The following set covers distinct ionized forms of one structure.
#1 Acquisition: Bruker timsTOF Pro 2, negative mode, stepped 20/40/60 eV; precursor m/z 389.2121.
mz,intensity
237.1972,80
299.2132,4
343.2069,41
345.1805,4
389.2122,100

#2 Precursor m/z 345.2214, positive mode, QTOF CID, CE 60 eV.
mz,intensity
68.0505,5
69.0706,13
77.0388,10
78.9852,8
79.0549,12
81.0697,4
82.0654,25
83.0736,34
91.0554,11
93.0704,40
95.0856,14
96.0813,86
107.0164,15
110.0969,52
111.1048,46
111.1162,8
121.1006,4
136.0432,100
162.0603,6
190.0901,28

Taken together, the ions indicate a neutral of 344.2139 from 389.2121 as [M+HCOO]-, 344.2141 from 345.2214 as [M+H]+.
Question: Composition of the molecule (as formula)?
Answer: C17H32N2O3S
Question: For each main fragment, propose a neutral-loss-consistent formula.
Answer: from the [M+HCOO]- precursor, 343.2069 C17H31N2O3S-; 237.1972 C14H25N2O-
Question: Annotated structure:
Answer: CC1CCC(CC(=O)NC2CCN(CCS(C)(=O)=O)CC2)CC1
